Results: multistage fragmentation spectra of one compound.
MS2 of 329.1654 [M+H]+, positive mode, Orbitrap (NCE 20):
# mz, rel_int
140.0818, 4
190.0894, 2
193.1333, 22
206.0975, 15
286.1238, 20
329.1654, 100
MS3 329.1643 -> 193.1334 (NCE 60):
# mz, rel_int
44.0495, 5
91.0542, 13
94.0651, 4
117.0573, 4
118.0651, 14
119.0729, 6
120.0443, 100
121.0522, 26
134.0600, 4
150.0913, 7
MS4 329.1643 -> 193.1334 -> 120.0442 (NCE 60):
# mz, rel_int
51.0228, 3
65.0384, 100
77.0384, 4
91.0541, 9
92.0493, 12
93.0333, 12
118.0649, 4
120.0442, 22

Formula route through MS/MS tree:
C19H22FN2O2+ -(C8H5FO)-> C11H17N2O+ -(C4H11N)-> C7H6NO+
Question: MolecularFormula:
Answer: C19H21FN2O2
Question: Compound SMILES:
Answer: COc1ccccc1N1CCN(C(=O)Cc2cccc(F)c2)CC1
